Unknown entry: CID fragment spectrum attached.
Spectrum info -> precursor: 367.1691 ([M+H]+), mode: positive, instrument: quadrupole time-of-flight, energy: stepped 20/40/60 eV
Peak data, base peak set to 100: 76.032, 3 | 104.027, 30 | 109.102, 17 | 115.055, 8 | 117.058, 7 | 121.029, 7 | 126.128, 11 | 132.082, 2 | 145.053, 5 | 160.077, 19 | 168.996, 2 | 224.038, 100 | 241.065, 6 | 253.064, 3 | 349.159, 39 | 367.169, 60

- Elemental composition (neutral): C18H26N2O4S
- Putative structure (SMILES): CCCC1(CO)CCCN1C(=O)c1ccc(S(=O)(=O)NC2CC2)cc1
